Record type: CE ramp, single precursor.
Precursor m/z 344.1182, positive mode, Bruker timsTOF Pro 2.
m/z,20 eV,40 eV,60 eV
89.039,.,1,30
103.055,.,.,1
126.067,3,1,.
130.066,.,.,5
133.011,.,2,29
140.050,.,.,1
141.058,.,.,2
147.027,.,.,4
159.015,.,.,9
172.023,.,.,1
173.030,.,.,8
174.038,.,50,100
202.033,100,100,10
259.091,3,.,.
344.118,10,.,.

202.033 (C11H8NOS+) dominates at low energy and 174.038 (C10H8NS+) at high energy.
1. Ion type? [M+H]+
2. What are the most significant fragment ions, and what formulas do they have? 202.033 C11H8NOS+, 174.038 C10H8NS+, 89.039 C7H5+
3. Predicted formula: C16H17N5O2S
4. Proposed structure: c1(=O)[nH]ncn1CCCNC(=O)c1ccc(-c2csc(C)n2)cc1
